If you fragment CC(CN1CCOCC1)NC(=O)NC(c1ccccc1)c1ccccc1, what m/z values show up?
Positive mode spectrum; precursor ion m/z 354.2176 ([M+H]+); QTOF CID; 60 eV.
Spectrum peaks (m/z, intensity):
mz,intensity,formula
84.081,4,C5H10N+
128.063,4,
128.107,23,C7H14NO+
141.070,4,
151.055,8,
152.062,97,
165.070,94,C13H9+
167.086,100,C13H11+
